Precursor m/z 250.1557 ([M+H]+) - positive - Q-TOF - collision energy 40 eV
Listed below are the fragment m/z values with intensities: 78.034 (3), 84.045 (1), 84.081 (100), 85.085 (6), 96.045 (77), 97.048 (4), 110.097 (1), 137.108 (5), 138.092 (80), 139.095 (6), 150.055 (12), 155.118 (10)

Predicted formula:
C13H19N3O2
Structure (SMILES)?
c1ccn(CCC(=O)N2CCCC(N)C2)c(=O)c1
